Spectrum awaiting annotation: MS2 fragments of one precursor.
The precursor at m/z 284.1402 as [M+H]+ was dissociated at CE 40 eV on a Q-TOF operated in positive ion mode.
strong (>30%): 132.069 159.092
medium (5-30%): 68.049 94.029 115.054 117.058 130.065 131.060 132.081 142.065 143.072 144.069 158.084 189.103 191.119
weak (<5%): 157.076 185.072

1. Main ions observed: 189.103 C11H13N2O+, 159.092 C10H11N2+, 132.069 C8H8N2+
2. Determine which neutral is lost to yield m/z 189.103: C5H5NO
3. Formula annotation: C16H17N3O2
4. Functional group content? amide, methoxy, benzene ring, indole
5. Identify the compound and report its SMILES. COCCn1ccc2cc(NC(=O)c3ccc[nH]3)ccc21
